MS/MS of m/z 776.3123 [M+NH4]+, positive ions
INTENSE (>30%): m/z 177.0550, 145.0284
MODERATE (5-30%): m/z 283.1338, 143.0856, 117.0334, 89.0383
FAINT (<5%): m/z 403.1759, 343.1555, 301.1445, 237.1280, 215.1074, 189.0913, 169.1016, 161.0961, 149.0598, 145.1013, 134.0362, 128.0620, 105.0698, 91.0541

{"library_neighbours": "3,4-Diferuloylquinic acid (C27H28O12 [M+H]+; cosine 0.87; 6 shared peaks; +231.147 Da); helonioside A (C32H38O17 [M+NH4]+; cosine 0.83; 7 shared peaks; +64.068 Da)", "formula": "C38H46O16", "fragments": "283.1338 C18H19O3+, 177.0550 C10H9O3+, 145.0284 C9H5O2+, 117.0334 C8H5O+, 89.0383 C7H5+", "class": "Organooxygen compounds / Carbohydrates and carbohydrate conjugates", "smiles": "COc1cc(C=CC(=O)OC2CC(OC(C)=O)C(OC(C)=O)C3C2CCC2C(=O)OC(c4ccoc4)CC23C)ccc1OC1OC(CO)C(O)C(O)C1O", "instrument": "Orbitrap ID-X", "collision_energy": "NCE 15/20/60 merged"}
